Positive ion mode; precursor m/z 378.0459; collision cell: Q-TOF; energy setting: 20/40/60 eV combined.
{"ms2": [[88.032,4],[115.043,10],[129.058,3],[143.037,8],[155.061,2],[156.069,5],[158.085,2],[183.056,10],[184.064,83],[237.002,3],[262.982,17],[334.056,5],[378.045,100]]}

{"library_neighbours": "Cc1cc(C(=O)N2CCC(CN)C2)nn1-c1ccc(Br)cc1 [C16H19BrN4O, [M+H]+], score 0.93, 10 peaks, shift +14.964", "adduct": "[M+H]+", "formula": "C16H16BrN3O3", "fragments": "262.982 C11H8BrN2O+, 184.064 C11H8N2O+, 183.056 C11H7N2O+", "smiles": "Cc1cc(C(=O)N2CCCC2C(=O)O)nn1-c1ccc(Br)cc1"}
